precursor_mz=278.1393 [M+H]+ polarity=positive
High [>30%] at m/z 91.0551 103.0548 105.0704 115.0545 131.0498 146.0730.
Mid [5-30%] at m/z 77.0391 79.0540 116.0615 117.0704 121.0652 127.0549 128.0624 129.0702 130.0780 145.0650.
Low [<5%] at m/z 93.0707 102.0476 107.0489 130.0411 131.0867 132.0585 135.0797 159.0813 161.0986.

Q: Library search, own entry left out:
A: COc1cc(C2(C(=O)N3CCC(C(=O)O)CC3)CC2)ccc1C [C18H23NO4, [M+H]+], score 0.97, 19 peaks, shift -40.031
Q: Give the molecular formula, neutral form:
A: C15H19NO4
Q: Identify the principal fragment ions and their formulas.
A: 146.0730 C10H10O+; 145.0650 C10H9O+; 131.0498 C9H7O+; 128.0624 C10H8+; 115.0545 C9H7+; 105.0704 C8H9+; 103.0548 C8H7+; 91.0551 C7H7+
Q: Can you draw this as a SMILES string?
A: COc1cc(C2(C(=O)NCCC(=O)O)CC2)ccc1C
Q: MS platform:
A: Bruker timsTOF Pro 2
Q: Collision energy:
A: 60 eV
Q: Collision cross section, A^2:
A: 167.1
